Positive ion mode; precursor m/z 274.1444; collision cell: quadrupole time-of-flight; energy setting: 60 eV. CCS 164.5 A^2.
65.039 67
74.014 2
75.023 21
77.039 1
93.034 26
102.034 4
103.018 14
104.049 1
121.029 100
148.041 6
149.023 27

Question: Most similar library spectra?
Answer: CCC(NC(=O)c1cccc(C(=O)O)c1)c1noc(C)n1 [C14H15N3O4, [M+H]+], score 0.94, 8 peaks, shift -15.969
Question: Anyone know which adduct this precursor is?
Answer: [M+H]+
Question: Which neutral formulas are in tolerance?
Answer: C9H19N7OS (-0.2 ppm), C16H19NO3 (+2.3 ppm), C14H16FN5 (-6.8 ppm); 13 CHNOPSFCl formulas within 10 ppm
Question: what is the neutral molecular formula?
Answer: C16H19NO3
Question: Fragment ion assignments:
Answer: 149.023 C8H5O3+; 121.029 C7H5O2+; 65.039 C5H5+
Question: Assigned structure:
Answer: C=CCN(C(=O)c1cccc(C(=O)O)c1)C1CCCC1
Question: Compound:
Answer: 3-[cyclopentyl(prop-2-en-1-yl)carbamoyl]benzoic acid
